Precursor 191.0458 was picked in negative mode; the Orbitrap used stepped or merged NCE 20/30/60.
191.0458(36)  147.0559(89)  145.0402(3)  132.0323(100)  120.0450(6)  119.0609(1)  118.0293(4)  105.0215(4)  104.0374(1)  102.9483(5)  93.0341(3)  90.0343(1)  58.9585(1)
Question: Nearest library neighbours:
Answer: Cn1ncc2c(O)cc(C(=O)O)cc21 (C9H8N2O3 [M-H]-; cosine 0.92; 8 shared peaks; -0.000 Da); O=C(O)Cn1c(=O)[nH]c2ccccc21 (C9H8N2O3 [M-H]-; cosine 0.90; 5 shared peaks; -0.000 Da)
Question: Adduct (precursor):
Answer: [M-H]-
Question: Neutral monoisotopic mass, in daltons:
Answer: 192.0535
Question: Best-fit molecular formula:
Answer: C9H8N2O3
Question: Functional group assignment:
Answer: carboxylic acid; phenol; benzene ring; pyrazole
Question: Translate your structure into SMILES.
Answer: Cn1ncc2cc(C(=O)O)cc(O)c21
